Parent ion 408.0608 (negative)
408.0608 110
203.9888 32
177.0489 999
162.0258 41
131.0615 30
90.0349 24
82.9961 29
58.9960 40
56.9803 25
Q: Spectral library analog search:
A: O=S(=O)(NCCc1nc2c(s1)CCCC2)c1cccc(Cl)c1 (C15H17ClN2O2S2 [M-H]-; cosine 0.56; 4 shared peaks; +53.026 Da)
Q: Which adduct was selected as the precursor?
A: [M-H]-
Q: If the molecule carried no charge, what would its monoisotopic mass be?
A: 409.0685
Q: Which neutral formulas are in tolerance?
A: C18H20ClN3O2S2 (-1.1 ppm), C11H20FNO12S (-2.3 ppm), C26H16ClNS (-2.7 ppm), C11H17ClN7O6P (+3.5 ppm), C11H18ClF2N3O9 (-4.6 ppm); 109 CHNOPSFCl formulas within 5 ppm
Q: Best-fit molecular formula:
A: C18H20ClN3O2S2
Q: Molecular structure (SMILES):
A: Cc1nn(CCNS(=O)(=O)c2cccc(Cl)c2C)c(C)c1-c1ccsc1
Q: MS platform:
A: Orbitrap ID-X, MSn scans merged into one pseudo-MS2
Q: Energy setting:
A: NCE 20/40/45/60 merged
